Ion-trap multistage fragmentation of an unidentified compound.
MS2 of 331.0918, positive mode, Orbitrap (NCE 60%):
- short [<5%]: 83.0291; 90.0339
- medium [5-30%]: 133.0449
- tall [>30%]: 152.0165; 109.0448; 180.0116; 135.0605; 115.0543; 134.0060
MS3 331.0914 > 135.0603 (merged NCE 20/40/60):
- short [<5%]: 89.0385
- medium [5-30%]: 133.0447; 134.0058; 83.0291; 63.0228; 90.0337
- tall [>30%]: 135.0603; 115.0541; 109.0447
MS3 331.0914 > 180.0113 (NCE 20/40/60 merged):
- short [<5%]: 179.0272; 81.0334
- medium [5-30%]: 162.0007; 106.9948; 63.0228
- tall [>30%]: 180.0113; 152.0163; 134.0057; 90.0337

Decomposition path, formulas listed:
C17H16FN2O2S+ -(C8H8N2O2S)-> C9H8F+
ADDUCT	[M+H]+
FORMULA	C17H15FN2O2S
SMILES	O=C(NCC(CO)c1ccc(F)cc1)c1nsc2ccccc12
